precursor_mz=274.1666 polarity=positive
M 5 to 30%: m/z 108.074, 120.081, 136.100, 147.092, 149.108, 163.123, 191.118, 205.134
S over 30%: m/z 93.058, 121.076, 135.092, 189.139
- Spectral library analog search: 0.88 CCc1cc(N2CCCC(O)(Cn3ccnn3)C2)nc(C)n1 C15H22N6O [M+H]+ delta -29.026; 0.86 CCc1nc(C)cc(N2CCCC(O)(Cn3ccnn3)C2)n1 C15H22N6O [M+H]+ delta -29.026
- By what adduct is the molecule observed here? [M+H]+
- Theoretical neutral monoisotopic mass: 273.1590
- Formula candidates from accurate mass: C14H19N5O (+1.3 ppm), C11H20FN5O2 (-2.9 ppm), C8H21F2N5O3 (-7.0 ppm); 9 CHNOPSFCl formulas within 10 ppm
- Molecular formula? C14H19N5O
- What's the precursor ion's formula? C14H20N5O+
- Report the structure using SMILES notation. Cc1cc(N2CCCC(O)(Cn3ccnn3)C2)ccn1
- MS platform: Bruker timsTOF Pro 2
- Energy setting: 40 eV
- CCS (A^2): 161.2
